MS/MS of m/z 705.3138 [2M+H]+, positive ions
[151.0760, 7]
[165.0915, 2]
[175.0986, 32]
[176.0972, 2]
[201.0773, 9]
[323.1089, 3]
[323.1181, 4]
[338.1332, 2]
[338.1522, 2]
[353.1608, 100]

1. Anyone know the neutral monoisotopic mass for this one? 352.1535
2. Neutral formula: C19H20N4O3
3. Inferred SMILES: N(C(=O)Cc1cc(OC)ccc1OC)c1cccc(-c2nncn2C)c1
4. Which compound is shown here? 2-(2,5-dimethoxyphenyl)-N-[3-(4-methyl-4H-1,2,4-triazol-3-yl)phenyl]acetamide
5. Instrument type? Bruker timsTOF Pro 2
6. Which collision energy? 60 eV
7. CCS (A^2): 254.9
